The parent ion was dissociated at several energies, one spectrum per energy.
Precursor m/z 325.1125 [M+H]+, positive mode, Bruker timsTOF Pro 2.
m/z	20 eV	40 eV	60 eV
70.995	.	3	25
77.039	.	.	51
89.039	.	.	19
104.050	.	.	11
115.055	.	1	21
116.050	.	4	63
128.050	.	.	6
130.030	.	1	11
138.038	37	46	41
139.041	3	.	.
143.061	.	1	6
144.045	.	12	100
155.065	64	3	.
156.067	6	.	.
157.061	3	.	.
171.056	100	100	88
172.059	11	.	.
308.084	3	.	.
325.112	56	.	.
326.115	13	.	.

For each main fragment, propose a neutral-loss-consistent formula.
171.056 C10H7N2O+; 155.065 C7H11N2S+; 138.038 C7H8NS+; 77.039 C6H5+
Best-fit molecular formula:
C17H16N4OS
Write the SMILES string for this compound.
c1(CNC(=O)c2c[nH]nc2-c2ccccc2)csc(C2CC2)n1
